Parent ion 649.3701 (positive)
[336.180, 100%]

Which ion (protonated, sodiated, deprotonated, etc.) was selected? [2M+Na]+. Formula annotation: C17H23N5O. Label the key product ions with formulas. 336.180 C17H23N5NaO+. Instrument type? Bruker timsTOF Pro 2. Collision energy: 40 eV. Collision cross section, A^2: 263.2.
